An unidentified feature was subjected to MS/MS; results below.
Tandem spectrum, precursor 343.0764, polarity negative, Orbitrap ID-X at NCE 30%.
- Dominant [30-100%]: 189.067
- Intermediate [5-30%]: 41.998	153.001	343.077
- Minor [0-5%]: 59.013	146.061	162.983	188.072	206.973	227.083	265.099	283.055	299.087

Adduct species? [M-H]-. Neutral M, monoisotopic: 344.0831. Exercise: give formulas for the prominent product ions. 283.055 C15H11N2O2S-; 189.067 C10H9N2O2-; 153.001 C7H5O2S-; 41.998 CNO-. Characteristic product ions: 41.998 = cyanate. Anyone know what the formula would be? C17H16N2O4S. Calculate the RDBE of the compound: 11. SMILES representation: O=C(O)CC(NC(=O)c1ccc2c(c1)CCC(=O)N2)c1cccs1.
